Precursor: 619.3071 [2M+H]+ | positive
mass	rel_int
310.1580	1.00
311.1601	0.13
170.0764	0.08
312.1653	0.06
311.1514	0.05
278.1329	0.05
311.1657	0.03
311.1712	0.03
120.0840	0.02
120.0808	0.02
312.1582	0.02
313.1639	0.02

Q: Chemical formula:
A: C15H23N3O2S
Q: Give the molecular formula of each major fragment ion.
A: 310.1580 C15H24N3O2S+, 278.1329 C14H20N3OS+
Q: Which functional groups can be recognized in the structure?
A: ester; methoxy; piperidine
Q: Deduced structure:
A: COC(=O)C1CC12CCN(c1nnc(C(C)(C)C)s1)CC2
Q: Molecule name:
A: methyl 6-(5-tert-butyl-1,3,4-thiadiazol-2-yl)-6-azaspiro[2.5]octane-1-carboxylate
Q: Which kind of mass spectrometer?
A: Bruker timsTOF Pro 2
Q: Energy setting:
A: stepped 20/40/60 eV
Q: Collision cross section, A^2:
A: 255.5
